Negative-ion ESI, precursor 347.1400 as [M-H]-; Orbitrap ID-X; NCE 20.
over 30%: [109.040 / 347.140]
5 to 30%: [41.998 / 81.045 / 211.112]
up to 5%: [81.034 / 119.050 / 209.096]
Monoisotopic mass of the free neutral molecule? 348.1474. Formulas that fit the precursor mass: C21H20N2O3 (-0.3 ppm), C18H24ClF3O (+1.4 ppm), C17H24F3O2P (+1.9 ppm), C14H26ClN4O2P (-2.6 ppm), C10H23ClF2N6O3 (-4.4 ppm); 32 CHNOPSFCl formulas within 5 ppm. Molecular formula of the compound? C21H20N2O3. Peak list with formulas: 211.112 C15H15O-; 109.040 C5H5N2O-; 81.045 C4H5N2-; 41.998 CNO-. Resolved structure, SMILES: Cc1ccc(C(O)(C(=O)NN=Cc2ccco2)c2ccc(C)cc2)cc1. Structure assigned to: N'-(2-furylmethylene)-2-hydroxy-2,2-bis(4-methylphenyl)acetohydrazide.
